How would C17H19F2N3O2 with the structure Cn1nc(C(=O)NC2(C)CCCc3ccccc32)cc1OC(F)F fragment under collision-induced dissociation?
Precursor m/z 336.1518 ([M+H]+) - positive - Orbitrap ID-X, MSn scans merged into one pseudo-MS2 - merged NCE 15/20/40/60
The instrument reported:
68.0130 21
117.0698 11
125.0345 65
145.1011 29
175.0315 61
192.0578 100
193.0420 93
